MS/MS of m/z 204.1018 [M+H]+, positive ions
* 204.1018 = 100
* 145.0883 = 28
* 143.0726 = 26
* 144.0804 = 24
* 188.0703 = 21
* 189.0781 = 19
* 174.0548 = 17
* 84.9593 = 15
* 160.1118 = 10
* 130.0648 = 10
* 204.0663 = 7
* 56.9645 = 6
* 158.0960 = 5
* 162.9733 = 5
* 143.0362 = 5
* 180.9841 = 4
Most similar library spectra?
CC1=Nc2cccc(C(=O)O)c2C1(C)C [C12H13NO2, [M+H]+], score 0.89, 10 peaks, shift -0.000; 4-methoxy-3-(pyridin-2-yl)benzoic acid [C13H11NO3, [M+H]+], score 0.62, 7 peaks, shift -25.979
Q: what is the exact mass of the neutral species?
203.0946
Formula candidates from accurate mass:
C12H13NO2 (-0.5 ppm), C7H14ClN5 (+3.7 ppm), C5H13N7S (-3.9 ppm)
What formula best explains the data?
C12H13NO2
Exercise: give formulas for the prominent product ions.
189.0781 C11H11NO2+; 188.0703 C11H10NO2+; 145.0883 C10H11N+; 144.0804 C10H10N+; 143.0726 C10H9N+
Identify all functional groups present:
carboxylic acid, benzene ring, indole
Chemical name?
2-(7-ethyl-1H-indol-3-yl)acetic acid
Resolved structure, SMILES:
CCc1cccc2c(CC(=O)O)c[nH]c12
Instrument:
Orbitrap ID-X
Energy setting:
stepped or merged NCE 20/45/60
